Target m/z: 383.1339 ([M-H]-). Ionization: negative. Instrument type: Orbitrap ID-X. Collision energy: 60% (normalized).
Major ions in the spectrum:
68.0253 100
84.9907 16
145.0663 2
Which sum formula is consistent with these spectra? C17H19F3N4O3. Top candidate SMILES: O=C(CCn1ccnn1)NC1(c2cccc(OC(F)(F)F)c2)CCOCC1.
